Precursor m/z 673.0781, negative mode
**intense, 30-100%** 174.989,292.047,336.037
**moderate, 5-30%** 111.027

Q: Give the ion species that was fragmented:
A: [2M-H]-
Q: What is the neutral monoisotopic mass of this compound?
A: 337.0442
Q: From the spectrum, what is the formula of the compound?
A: C15H15NO4S2
Q: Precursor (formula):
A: C30H29N2O8S4-
Q: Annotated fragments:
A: 336.037 C15H14NO4S2-; 292.047 C14H14NO2S2-; 174.989 C6H7O2S2-
Q: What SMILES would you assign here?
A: CCc1ccc(S(=O)(=O)N2CC(C(=O)O)c3ccccc32)s1
Q: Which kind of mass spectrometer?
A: Bruker timsTOF Pro 2
Q: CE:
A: 20/40/60 eV combined
Q: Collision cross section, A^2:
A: 231.1
